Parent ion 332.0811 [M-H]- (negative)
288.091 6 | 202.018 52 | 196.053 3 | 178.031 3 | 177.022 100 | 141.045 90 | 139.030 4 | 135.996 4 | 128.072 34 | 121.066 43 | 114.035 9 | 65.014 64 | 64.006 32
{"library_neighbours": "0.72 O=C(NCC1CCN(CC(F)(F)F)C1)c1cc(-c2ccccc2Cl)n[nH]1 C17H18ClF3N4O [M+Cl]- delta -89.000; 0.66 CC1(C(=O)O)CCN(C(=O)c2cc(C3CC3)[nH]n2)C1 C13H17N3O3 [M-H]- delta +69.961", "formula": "C16H16ClN3O3", "precursor_ion": "C16H15ClN3O3-", "groups": "carboxylic acid; amide; benzene ring; piperidine; pyrazole; aryl chloride", "smiles": "O=C(O)C1CCCN(C(=O)c2cc(-c3ccccc3Cl)[nH]n2)C1", "instrument": "Bruker timsTOF Pro 2", "collision_energy": "60 eV", "ccs": "180.6"}
